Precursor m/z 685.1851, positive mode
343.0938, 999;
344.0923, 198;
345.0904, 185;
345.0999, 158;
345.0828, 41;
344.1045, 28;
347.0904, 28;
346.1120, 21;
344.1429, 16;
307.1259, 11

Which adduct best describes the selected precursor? [2M+H]+. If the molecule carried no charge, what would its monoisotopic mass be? 342.0884. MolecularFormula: C17H15ClN4O2. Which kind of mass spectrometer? Bruker timsTOF Pro 2. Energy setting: 20 eV. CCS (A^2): 247.4.
